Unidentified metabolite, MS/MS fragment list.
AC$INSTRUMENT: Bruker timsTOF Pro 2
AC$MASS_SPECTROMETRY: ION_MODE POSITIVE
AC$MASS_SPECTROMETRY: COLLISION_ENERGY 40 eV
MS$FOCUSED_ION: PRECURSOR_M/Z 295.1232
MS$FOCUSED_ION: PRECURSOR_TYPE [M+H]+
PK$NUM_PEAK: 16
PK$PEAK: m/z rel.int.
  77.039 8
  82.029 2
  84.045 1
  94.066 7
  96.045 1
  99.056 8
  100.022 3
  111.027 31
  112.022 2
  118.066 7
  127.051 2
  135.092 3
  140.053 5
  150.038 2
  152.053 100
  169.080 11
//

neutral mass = 294.1150
formula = C13H18N4O2S
rdbe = 7
groups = amide, urea, pyrrolidine, thiazole
smiles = Cc1nc(C2CCCN2C(=O)C2(NC(N)=O)CC2)cs1
